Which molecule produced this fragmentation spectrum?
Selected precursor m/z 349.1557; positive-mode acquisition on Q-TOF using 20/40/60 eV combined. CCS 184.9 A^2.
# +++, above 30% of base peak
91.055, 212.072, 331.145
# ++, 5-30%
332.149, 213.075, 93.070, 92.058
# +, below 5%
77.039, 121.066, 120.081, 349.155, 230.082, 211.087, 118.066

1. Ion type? [M+H]+
2. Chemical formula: C21H20N2O3
3. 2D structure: O=C(NCc1ccccc1CO)c1cccn(Cc2ccccc2)c1=O
